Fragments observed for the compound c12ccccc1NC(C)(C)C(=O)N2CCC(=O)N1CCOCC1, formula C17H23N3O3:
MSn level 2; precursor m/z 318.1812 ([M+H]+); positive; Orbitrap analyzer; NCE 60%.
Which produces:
#ProductMz, I(rel), ion
203.118, 0.02, C12H15N2O+
185.107, 0.03, C12H13N2+
161.107, 1.00, C10H13N2+
149.107, 0.04, C9H13N2+
146.084, 0.07, C9H10N2+
144.081, 0.13, C10H10N+
133.076, 0.15, C8H9N2+
119.060, 0.04, C7H7N2+
88.075, 0.04, C4H10NO+
55.018, 0.04, C3H3O+
